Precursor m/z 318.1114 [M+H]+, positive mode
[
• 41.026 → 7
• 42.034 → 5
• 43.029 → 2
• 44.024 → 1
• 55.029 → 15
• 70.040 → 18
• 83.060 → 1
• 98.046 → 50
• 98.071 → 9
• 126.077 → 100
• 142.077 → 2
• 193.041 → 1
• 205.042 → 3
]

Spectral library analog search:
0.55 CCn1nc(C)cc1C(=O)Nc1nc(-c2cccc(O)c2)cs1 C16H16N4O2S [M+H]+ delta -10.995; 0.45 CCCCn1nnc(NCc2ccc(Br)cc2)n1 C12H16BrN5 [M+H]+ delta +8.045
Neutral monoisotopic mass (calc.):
317.1043
What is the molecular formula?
C15H16ClN5O
Anyone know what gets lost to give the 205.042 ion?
C3H7N5
Which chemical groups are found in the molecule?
benzene ring; furan; aryl chloride
Connectivity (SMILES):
CCn1nnc(NCc2ccc(-c3cccc(Cl)c3C)o2)n1
MS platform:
Orbitrap ID-X, MSn scans merged into one pseudo-MS2
Collision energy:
merged NCE 15/20/40/60
